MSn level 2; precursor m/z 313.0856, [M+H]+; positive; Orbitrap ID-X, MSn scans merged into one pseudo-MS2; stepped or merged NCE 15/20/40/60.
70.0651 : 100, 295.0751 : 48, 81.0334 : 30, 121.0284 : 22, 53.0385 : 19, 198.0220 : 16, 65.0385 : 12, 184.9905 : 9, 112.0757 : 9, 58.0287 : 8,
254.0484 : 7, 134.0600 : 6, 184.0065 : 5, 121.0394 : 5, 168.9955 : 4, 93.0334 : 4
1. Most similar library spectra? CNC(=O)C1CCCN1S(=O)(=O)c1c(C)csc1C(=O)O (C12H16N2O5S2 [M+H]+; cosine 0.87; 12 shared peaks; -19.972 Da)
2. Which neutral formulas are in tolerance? C13H16N2O5S (+1.1 ppm), C13H14ClFN4O2 (-1.9 ppm), C10H14F2N2O7 (+4.5 ppm), C12H21ClO5S (-4.8 ppm); 35 CHNOPSFCl formulas within 5 ppm
3. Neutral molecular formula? C13H16N2O5S
4. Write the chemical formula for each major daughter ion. 295.0751 C13H15N2O4S+; 198.0220 C8H8NO3S+; 184.9905 C7H5O4S+; 121.0284 C7H5O2+; 81.0334 C5H5O+; 70.0651 C4H8N+; 65.0385 C5H5+; 53.0385 C4H5+
5. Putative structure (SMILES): N1(S(=O)(=O)c2ccccc2C(=O)O)CCCC1C(=O)NC
